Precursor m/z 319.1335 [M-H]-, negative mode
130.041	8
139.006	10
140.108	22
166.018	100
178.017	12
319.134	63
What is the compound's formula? C16H21ClN4O. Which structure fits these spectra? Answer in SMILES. CC(C)(C(=O)NCCc1cnc2c(Cl)cnn2c1)C1CCC1. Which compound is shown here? N-(2-{3-chloropyrazolo[1,5-a]pyrimidin-6-yl}ethyl)-2-cyclobutyl-2-methylpropanamide. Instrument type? Bruker timsTOF Pro 2. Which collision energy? 20/40/60 eV combined. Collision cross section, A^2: 178.1.
